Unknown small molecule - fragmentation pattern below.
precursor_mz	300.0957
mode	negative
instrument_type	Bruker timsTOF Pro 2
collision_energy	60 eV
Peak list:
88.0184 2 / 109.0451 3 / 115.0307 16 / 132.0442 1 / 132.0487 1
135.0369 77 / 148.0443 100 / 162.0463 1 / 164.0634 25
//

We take [M-H]-, so the intact neutral weighs 300.0957 + 1.0073 = 301.1030 Da.
Taking C16H13F2N3O from the 38 candidates at 10 ppm (+1.0 ppm error, RDBE 11).
Fragment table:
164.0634 C8H7FN3-, loss of C8H5FO
148.0443 C8H5FN2-, loss of C8H7FNO
135.0369 C7H4FN2-, loss of C9H8FNO
115.0307 C7H3N2-, loss of C9H9F2NO
109.0451 C7H6F-, loss of C9H6FN3O
Note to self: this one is O=C(Cc1ccccc1F)NCc1nc2cc(F)ccc2[nH]1, C16H13F2N3O.
